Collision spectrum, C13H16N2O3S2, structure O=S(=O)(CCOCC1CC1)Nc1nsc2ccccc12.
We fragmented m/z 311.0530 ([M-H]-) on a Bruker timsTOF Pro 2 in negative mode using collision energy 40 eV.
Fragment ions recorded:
Strong (above 30% of base peak): 148.0101 149.0176
Medium (5-30%): 102.0346 134.0071 238.9955
Weak (below 5%): 120.9996 147.0029 311.0524
CCS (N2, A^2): 171.9
